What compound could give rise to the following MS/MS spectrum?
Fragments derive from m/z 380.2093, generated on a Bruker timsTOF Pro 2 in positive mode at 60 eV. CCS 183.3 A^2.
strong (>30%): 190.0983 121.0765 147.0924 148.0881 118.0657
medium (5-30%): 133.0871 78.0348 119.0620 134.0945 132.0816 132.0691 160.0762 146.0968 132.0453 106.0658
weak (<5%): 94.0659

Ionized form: [M+H]+
Formula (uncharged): C21H25N5O2
Deduced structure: C1CN(C(=O)NCC(=O)N2CCCc3ccccc32)CCN1c1ccccn1
Substance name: N-[2-oxo-2-(1,2,3,4-tetrahydroquinolin-1-yl)ethyl]-4-(pyridin-2-yl)piperazine-1-carboxamide
